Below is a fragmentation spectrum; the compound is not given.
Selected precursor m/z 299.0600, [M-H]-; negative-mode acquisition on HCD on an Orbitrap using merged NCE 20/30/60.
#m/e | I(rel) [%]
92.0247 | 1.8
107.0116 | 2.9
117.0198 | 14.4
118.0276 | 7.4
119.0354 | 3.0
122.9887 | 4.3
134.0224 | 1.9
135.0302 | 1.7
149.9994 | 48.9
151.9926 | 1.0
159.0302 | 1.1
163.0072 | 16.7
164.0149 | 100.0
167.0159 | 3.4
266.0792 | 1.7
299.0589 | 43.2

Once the [M-H]- adduct is accounted for, M = 299.0600 + 1.0073 = 300.0673 Da.
Formula: C14H12N4O2S, -2.7 ppm, RDBE 11 (one of 25 candidates at 5 ppm).
The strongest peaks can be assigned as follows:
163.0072 C6H3N4S-, loss of C8H8O2
149.9994 C5H2N4S-, loss of C9H9O2
119.0354 C5H3N4-, loss of C9H8O2S
118.0276 C5H2N4-, loss of C9H9O2S
117.0198 C5HN4-, loss of C9H10O2S
Annotated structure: 1-(4-methoxyphenyl)-2-(7H-purin-6-ylsulfanyl)ethanone (C14H12N4O2S), COc1ccc(C(=O)CSc2ncnc3nc[nH]c23)cc1
